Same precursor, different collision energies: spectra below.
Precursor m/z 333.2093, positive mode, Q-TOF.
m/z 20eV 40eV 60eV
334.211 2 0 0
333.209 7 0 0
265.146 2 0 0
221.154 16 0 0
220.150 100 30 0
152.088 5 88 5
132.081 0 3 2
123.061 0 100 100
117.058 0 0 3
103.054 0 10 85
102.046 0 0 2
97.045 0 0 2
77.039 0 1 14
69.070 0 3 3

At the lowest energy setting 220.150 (C14H19FN+) is the base peak; at the highest, 123.061 (C8H8F+) is.
ADDUCT	[M+H]+
FRAGMENTS	220.150 C14H19FN+; 152.088 C9H11FN+; 123.061 C8H8F+; 103.054 C8H7+; 77.039 C6H5+
FORMULA	C18H25FN4O
SMILES	CN(C)c1noc(CN(CCc2cccc(F)c2)C2CCCC2)n1
